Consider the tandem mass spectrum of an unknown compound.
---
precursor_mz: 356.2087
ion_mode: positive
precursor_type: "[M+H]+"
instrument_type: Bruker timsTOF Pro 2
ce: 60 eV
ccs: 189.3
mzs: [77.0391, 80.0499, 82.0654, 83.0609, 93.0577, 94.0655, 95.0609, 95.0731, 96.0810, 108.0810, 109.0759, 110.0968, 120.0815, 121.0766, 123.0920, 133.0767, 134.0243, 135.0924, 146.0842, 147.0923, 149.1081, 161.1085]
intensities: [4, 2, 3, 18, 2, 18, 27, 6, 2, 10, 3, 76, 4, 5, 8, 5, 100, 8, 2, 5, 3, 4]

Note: [M+H]+ assumed; M = 356.2087 - 1.0073 = 355.2014 Da.
Mass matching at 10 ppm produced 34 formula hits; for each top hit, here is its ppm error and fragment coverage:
C16H26FN5O3 -1.5 ppm, 100%
C19H25N5O2 +1.7 ppm, 100%
C17H30N3O3P -3.0 ppm, 100%
C16H29N5O2S -7.8 ppm, 100%
C19H30FNO2S +9.3 ppm, 72%
Candidate C19H25N5O2 preferred (+1.7 ppm, RDBE 10); candidates such as C16H26FN5O3 achieve the same coverage only with more heteroatom kinds.
Consistent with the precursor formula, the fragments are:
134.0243 C7H4NO2+, loss of C12H22N4
110.0968 C7H12N+, loss of C12H14N4O2
95.0609 C5H7N2+, loss of C14H19N3O2
94.0655 C6H8N+, loss of C13H18N4O2
83.0609 C4H7N2+, loss of C15H19N3O2
Correct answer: C(=O)(c1cc(C#N)oc1C)N(C)CC1CCCN(C)C1c1cncn1C with formula C19H25N5O2
